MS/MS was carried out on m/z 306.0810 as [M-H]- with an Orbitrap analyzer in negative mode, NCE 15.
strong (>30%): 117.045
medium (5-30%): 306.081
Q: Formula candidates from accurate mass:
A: C7H19ClFN5O3S (+0.5 ppm), C9H16F3NO7 (+1.3 ppm), C15H15ClFN3O (-1.6 ppm), C7H17Cl2F2N7 (-2.5 ppm), C16H13N5S (-2.9 ppm); 23 CHNOPSFCl formulas within 5 ppm
Q: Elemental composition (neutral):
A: C16H13N5S
Q: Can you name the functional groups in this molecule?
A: aniline nitrogen; benzene ring; imidazole
Q: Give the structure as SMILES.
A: c1ccc(Nc2nnc(Cn3cnc4ccccc43)s2)cc1
Q: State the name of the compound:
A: 5-(1H-benzimidazol-1-ylmethyl)-N-phenyl-1,3,4-thiadiazol-2-amine
